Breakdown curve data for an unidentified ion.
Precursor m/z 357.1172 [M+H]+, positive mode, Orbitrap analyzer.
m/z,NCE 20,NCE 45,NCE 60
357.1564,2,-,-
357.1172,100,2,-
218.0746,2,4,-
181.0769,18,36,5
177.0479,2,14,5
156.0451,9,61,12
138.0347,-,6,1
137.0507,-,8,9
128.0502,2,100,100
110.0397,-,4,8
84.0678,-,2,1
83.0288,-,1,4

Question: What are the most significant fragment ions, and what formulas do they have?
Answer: 181.0769 C9H10FN2O+, 177.0479 C9H9N2S+, 156.0451 C10H6NO+
Question: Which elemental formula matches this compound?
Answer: C18H17FN4OS
Question: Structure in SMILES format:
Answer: Cc1cc(F)cnc1C(=O)N1CCN(c2nsc3ccccc23)CC1
